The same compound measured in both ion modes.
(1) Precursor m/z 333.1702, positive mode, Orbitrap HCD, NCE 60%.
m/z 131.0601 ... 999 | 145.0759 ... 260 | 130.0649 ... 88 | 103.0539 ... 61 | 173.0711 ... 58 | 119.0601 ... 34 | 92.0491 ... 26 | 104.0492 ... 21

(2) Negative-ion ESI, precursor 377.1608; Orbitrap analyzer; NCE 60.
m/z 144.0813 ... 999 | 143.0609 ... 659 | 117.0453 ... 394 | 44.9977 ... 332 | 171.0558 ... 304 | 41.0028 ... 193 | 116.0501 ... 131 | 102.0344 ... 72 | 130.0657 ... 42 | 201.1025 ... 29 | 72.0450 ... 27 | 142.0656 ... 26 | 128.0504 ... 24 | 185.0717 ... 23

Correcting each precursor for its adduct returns 332.1629 from 333.1702 as [M+H]+, 332.1626 from 377.1608 as [M+HCOO]-.
FORMULA	C20H20N4O
FRAGMENTS	from the [M+HCOO]- precursor, 171.0558 C10H7N2O-; 144.0813 C10H10N-; 143.0609 C9H7N2-; 117.0453 C7H5N2-; 41.0028 C2HO-
SMILES	CC(c1cccc(C#N)c1)N(C)C(=O)CCc1[nH]nc2ccccc12
NAME	N-[1-(3-cyanophenyl)ethyl]-3-(1H-indazol-3-yl)-N-methylpropanamide
